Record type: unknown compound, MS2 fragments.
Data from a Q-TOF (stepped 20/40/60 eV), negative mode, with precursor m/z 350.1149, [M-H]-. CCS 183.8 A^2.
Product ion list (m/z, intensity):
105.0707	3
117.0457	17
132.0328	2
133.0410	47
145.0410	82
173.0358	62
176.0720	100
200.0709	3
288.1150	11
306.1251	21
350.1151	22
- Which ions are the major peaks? 176.0720 C10H10NO2-, 173.0358 C9H5N2O2-, 145.0410 C8H5N2O-
- Fragment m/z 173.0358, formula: C9H5N2O2-
- Proposed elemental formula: C19H17N3O4
- Proposed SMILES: O=C(O)C1Cc2ccccc2CN1C(=O)Cn1c(=O)[nH]c2ccccc21
